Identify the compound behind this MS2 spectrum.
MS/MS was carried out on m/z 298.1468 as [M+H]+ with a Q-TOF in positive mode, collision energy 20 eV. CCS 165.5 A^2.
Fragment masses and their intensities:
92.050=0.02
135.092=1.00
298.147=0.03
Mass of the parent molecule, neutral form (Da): 297.1390. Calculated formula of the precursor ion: C16H17FN5+. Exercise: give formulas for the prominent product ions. 135.092 C8H11N2+. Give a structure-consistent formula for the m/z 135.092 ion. C8H11N2+. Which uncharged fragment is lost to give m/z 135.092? C8H6FN3. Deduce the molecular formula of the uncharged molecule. C16H16FN5. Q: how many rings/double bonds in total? 11. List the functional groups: benzene ring; pyridine; pyrimidine; aryl fluoride. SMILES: CN(C)c1ncccc1CNc1ncnc2c(F)cccc12.
